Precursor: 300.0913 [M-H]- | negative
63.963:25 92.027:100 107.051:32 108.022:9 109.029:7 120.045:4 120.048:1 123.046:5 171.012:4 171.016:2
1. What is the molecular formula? C13H19NO5S
2. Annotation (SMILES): COc1cccc(S(=O)(=O)N(CC(=O)O)CC(C)C)c1
3. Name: 2-[N-(2-methylpropyl)-3-methoxybenzenesulfonamido]acetic acid
4. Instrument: Bruker timsTOF Pro 2
5. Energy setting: 60 eV
6. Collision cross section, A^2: 166.8
